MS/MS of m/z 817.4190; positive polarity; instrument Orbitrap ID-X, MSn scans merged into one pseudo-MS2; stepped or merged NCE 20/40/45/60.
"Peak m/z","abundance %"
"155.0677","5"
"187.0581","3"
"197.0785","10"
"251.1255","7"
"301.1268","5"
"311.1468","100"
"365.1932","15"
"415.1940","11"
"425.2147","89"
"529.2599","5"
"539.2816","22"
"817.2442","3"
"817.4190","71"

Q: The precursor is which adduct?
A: [M+Na]+
Q: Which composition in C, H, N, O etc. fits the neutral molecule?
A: C38H66O17
Q: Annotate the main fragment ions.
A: 539.2816 C26H44NaO10+; 425.2147 C20H34NaO8+; 415.1940 C18H32NaO9+; 365.1932 C18H30NaO6+; 311.1468 C14H24NaO6+
Q: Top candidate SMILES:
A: CCC(C)C(OC(C)=O)C(=O)OC(C(=O)OC(C(=O)OC(C(=O)OC(C(=O)OCC(O)C(O)C(O)C(O)CO)C(C)CC)C(C)CC)C(C)CC)C(C)CC
